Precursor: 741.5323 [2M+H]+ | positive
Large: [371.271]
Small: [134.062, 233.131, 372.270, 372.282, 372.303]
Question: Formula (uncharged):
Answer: C23H34N2O2
Question: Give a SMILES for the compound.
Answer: CC1CN(C(=O)c2ccc(CNC3CCCCC3C3CC3)cc2)CC(C)O1
Question: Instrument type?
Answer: Bruker timsTOF Pro 2
Question: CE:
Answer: 40 eV
Question: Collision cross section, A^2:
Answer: 286.7
